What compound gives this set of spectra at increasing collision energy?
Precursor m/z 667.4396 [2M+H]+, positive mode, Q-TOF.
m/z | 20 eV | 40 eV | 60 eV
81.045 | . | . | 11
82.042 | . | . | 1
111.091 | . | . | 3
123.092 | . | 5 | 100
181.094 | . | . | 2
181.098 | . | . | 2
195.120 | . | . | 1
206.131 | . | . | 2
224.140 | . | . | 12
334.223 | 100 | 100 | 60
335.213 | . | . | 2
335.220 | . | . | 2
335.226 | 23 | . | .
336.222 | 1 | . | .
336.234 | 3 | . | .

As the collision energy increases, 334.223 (C17H28N5O2+) gives way to 123.092 (C7H11N2+) as the dominant ion.
1. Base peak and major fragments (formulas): 334.223 C17H28N5O2+; 224.140 C11H18N3O2+; 123.092 C7H11N2+; 81.045 C4H5N2+
2. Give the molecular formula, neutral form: C17H27N5O2
3. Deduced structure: CC(C)n1ccnc1CN1CCCN(C(=O)C2CCC(=O)N2)CC1
